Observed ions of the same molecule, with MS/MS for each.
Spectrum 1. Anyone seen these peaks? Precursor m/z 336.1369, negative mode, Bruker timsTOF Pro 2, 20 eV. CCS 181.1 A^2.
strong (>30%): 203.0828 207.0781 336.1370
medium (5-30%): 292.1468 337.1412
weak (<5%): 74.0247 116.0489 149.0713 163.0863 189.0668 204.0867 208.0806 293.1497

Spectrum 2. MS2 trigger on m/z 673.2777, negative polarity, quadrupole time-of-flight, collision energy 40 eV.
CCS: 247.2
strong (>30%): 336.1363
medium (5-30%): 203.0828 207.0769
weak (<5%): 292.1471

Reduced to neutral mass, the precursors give 337.1442 from 336.1369 as [M-H]-, 337.1425 from 673.2777 as [2M-H]-.
Q: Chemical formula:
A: C19H19N3O3
Q: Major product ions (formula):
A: from the [2M-H]- precursor, 336.1363 C19H18N3O3-, 292.1471 C18H18N3O-, 207.0769 C10H11N2O3-, 203.0828 C11H11N2O2-
Q: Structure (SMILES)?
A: O=C(CCc1ccccn1)NC(Cc1c[nH]c2ccccc12)C(=O)O
